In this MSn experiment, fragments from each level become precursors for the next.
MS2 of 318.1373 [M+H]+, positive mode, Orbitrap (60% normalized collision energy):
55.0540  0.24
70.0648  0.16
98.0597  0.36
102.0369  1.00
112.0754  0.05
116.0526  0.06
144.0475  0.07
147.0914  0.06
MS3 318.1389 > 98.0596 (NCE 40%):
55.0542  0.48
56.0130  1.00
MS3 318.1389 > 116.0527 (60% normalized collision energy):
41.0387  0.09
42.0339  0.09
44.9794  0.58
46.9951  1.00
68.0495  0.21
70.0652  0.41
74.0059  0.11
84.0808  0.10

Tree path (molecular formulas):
C15H20N5OS+ -(C10H12N4S)-> C5H8NO+
C15H20N5OS+ -(C10H10N4O)-> C5H10NS+
{"formula": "C15H19N5OS", "smiles": "Cc1ccc(-n2nnnc2SCC(=O)N2CCCC2)cc1C"}
